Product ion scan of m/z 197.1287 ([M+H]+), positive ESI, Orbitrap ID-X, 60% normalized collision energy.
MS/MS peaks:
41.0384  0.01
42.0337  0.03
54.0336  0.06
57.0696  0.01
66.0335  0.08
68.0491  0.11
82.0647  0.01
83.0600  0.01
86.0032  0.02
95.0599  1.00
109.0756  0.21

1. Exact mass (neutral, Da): 196.1212
2. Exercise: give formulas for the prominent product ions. 95.0599 C5H7N2+; 66.0335 C4H4N+
3. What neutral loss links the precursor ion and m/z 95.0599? C5H10O2
4. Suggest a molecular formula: C10H16N2O2
5. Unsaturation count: 4
6. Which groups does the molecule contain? carboxylic acid, pyrazole
7. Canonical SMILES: C(=O)(O)Cc1[nH]ncc1CC(C)(C)C
